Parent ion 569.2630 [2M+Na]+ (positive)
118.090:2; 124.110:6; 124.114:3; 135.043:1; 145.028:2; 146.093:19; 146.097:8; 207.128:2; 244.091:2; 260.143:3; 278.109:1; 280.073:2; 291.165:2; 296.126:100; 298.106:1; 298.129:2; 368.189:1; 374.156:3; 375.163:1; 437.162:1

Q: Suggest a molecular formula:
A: C16H19NO3
Q: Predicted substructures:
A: carboxylic acid; amide; benzene ring; pyrrolidine
Q: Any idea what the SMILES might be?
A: C1CCC2CC(C(=O)O)N(C(=O)c3ccccc3)C2C1
Q: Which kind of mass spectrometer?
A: Bruker timsTOF Pro 2
Q: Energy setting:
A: 60 eV
Q: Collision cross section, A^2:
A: 243.1
